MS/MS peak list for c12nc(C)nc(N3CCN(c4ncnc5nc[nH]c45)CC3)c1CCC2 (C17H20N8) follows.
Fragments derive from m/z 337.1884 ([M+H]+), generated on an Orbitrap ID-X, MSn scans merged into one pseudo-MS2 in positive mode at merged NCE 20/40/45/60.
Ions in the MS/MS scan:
Abundant (above 30% of base peak)	188.0931,176.1182,337.1882
Less abundant (5-30%)	119.0352,162.0774,133.0759,150.1026,65.0385,202.1340
Low abundance (below 5%)	70.0650,92.0494,92.0242,173.0697,44.0495,135.0916,137.0457,135.0665,109.0760,149.1073
